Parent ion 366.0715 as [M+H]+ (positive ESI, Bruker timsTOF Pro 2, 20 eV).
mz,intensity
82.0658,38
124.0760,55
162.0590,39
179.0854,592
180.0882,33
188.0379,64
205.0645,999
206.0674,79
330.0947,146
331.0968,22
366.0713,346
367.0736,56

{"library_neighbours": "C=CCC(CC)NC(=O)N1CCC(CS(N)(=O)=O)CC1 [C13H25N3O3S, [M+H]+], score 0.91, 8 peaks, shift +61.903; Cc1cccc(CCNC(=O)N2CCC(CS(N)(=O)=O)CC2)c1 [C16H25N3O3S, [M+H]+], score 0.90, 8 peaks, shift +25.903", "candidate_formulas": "C13H12ClN7O4 (+0.8 ppm), C12H17F5NO2PS (+1.2 ppm), C13H20ClN3O3S2 (+2.1 ppm), C11H16FN5O4S2 (+4.0 ppm), C14H12F5N3OS (+5.8 ppm); 140 CHNOPSFCl formulas within 10 ppm", "formula": "C13H20ClN3O3S2", "rdbe": "5", "name": "N-[2-(5-chlorothiophen-2-yl)ethyl]-4-(sulfamoylmethyl)piperidine-1-carboxamide", "smiles": "NS(=O)(=O)CC1CCN(C(=O)NCCc2ccc(Cl)s2)CC1"}
